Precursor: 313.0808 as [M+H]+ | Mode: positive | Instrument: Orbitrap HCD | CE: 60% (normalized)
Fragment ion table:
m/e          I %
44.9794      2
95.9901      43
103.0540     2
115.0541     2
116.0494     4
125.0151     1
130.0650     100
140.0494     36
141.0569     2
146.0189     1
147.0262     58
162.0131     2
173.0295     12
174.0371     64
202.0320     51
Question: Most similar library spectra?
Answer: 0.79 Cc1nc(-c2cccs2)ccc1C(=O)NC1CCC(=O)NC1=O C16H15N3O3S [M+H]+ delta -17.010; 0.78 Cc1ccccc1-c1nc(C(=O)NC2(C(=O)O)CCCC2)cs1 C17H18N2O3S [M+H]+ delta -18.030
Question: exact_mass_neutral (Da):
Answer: 312.0733
Question: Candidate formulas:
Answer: C17H13FN2OS (+0.8 ppm), C6H16ClF3N6OS (-3.7 ppm), C20H12N2S (+4.5 ppm); 33 CHNOPSFCl formulas within 5 ppm
Question: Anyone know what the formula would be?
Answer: C17H13FN2OS
Question: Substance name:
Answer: 2-amino-N-(4-fluorophenyl)-5-phenylthiophene-3-carboxamide
Question: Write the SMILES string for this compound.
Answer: c1cccc(-c2cc(C(=O)Nc3ccc(F)cc3)c(N)s2)c1
